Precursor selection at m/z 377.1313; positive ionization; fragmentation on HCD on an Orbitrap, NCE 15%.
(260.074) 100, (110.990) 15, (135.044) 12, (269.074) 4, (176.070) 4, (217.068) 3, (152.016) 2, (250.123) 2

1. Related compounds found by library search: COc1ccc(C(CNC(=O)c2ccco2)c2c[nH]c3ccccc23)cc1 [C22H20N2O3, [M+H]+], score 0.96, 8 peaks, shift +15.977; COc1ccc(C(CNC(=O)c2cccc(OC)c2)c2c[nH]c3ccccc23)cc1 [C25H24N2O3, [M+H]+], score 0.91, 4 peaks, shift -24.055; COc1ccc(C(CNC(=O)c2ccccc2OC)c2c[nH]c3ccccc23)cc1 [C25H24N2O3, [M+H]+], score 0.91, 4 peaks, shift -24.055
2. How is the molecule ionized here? [M+H]+
3. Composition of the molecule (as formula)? C22H20N2O2S
4. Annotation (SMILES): c1(OC)ccc(C(CNC(=O)c2cccs2)c2c[nH]c3ccccc23)cc1
